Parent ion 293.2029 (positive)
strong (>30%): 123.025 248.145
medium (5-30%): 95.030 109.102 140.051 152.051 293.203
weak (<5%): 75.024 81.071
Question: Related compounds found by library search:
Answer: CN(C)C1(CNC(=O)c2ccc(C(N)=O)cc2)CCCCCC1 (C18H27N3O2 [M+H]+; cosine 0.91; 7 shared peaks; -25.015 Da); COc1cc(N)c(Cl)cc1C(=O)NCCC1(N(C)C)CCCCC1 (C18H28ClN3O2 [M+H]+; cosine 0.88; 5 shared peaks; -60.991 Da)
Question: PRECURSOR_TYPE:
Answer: [M+H]+
Question: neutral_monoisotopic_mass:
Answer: 292.1951
Question: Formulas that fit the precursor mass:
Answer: C19H29Cl (-0.5 ppm), C17H25FN2O (+1.8 ppm), C9H24N8O3 (-5.2 ppm), C14H29FN2OS (-9.7 ppm); 11 CHNOPSFCl formulas within 10 ppm
Question: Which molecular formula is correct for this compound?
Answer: C17H25FN2O
Question: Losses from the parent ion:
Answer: C2H7N (dimethylamine or ethylamine) to 248.145
Question: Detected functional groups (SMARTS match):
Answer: amide, tertiary amine, benzene ring, aryl fluoride
Question: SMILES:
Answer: CN(C)C1(CNC(=O)c2ccc(F)cc2)CCCCCC1
Question: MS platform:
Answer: Bruker timsTOF Pro 2
Question: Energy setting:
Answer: stepped 20/40/60 eV
Question: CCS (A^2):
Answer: 170.2
